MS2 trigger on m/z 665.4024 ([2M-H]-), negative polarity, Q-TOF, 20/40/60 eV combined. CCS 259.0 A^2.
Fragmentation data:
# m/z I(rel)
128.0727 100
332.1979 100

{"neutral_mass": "333.2052", "formula": "C18H27N3O3", "precursor_ion": "C36H53N6O6-", "fragments": "332.1979 C18H26N3O3-; 128.0727 C6H10NO2-", "smiles": "CN(C)CC(Cc1ccccc1)NC(=O)N1CCCC(C(=O)O)C1"}
